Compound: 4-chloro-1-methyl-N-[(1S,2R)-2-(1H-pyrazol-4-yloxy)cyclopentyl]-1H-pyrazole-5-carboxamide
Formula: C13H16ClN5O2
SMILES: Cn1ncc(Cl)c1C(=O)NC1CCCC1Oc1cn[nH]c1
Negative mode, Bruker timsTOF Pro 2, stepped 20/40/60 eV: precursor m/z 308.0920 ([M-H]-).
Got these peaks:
Faint (<5%): 72.9729, 137.0713
Moderate (5-30%): 82.0173, 115.0073, 87.9955, 308.0924, 149.0719
Intense (>30%): 192.0780
CCS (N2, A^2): 168.3
